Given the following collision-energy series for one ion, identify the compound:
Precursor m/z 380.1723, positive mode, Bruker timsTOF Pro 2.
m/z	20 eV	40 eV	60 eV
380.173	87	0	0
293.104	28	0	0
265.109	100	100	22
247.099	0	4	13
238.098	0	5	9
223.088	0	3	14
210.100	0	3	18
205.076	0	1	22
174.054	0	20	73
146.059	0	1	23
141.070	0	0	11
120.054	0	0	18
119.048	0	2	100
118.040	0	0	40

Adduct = [M+H]+
Fragments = 293.104 C16H13N4O2+; 265.109 C15H13N4O+; 247.099 C15H11N4+; 223.088 C14H11N2O+; 174.054 C10H8NO2+; 146.059 C9H8NO+; 118.040 C6H4N3+
Formula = C20H21N5O3
Smiles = c1cc2nncn2cc1C(=O)NC(Cc1ccccc1)C(=O)N1CCOCC1
